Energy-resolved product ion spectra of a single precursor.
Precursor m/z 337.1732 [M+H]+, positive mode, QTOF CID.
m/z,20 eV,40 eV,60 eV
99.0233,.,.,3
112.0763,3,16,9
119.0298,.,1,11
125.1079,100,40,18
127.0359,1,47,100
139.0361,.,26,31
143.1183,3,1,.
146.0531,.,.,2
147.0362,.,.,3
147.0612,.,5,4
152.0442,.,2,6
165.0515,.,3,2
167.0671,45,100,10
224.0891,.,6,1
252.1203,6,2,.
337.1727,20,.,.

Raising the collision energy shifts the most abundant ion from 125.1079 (C7H13N2+) to 127.0359 (C7H5F2+).
Provide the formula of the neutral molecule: C18H22F2N2O2
Tentative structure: CN(CCN1CCCC1=O)C(=O)C1(c2ccc(F)cc2F)CCC1
Best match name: 1-(2,4-difluorophenyl)-N-methyl-N-[2-(2-oxopyrrolidin-1-yl)ethyl]cyclobutane-1-carboxamide
